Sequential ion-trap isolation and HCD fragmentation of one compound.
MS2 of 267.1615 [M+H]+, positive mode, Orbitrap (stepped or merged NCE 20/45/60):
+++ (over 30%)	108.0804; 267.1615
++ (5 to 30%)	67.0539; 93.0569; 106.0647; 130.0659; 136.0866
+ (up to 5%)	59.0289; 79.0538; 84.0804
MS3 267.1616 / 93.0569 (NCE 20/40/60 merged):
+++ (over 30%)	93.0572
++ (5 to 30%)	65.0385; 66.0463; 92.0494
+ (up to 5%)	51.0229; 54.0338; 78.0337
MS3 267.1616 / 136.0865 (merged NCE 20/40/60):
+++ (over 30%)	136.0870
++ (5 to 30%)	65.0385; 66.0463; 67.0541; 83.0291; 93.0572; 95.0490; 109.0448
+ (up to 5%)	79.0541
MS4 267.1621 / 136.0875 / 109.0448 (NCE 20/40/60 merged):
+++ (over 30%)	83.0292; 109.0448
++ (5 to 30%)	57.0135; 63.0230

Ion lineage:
C13H20FN4O+, minus C6H10FNO gives C7H10N3+
1. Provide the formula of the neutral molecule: C13H19FN4O
2. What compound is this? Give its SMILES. Cn1nnc2c1CC(C(=O)N1CCCC1CF)CC2
